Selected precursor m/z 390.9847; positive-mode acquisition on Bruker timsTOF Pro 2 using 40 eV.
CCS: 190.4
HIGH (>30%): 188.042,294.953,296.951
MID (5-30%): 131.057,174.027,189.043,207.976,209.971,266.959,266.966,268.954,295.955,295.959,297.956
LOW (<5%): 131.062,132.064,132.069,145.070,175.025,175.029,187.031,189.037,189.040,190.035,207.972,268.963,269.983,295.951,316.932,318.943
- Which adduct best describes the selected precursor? [M+Na]+
- Elemental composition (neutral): C13H13BrN4O2S
- What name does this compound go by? 1-(2-{[1-(4-bromophenyl)-1H-imidazol-2-yl]sulfanyl}acetyl)-3-methylurea
- Top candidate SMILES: CNC(=O)NC(=O)CSc1nccn1-c1ccc(Br)cc1
